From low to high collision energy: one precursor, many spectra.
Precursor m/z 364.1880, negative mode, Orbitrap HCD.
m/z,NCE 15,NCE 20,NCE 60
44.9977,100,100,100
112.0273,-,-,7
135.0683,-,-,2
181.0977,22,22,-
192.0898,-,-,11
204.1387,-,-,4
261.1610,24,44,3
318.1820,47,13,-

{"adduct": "[M+HCOO]-", "fragments": "318.1820 C17H24N3O3-, 261.1610 C15H21N2O2-, 192.0898 C10H12N2O2-, 181.0977 C9H13N2O2-", "formula": "C17H25N3O3", "smiles": "CCc1cc(C(=O)N(CC(=O)NC)CC2CCC2)cn(C)c1=O"}
